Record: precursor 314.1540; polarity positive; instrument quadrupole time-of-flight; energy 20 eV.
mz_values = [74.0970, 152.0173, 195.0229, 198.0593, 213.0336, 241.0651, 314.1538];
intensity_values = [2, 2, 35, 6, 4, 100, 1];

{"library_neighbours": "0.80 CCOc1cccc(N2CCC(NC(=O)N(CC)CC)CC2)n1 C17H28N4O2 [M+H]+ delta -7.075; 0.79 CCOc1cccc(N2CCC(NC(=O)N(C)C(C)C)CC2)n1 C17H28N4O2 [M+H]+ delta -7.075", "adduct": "[M+H]+", "candidate_formulas": "C12H17F2N7O (+1.5 ppm), C14H23N3O3S (+2.3 ppm), C14H26ClF2NS (+7.9 ppm), C11H19N7O4 (-10.0 ppm); 33 CHNOPSFCl formulas within 10 ppm", "formula": "C14H23N3O3S", "fragments": "241.0651 C10H13N2O3S+; 213.0336 C8H9N2O3S+; 198.0593 C9H12NO2S+; 195.0229 C8H7N2O2S+", "smiles": "C(C)OC(=O)c1nc(CCNC(=O)N(C)C(C)C)sc1C"}
